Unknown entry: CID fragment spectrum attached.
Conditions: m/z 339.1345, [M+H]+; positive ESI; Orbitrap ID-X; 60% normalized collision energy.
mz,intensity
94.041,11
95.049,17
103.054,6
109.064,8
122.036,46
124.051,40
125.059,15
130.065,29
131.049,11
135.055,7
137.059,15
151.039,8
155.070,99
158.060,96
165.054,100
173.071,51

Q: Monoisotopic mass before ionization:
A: 338.1267
Q: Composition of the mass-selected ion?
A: C19H19N2O4+
Q: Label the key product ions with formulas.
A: 173.071 C10H9N2O+; 165.054 C9H9O3+; 158.060 C10H8NO+; 124.051 C7H8O2+; 122.036 C7H6O2+
Q: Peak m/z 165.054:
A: C9H9O3+
Q: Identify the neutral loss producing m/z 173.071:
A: C9H10O3
Q: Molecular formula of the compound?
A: C19H18N2O4
Q: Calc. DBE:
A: 12
Q: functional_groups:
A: amide; methoxy; benzene ring; pyridine; furan
Q: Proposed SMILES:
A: COc1cc(OC)cc(C(=O)NCc2ccc(-c3ccoc3)nc2)c1
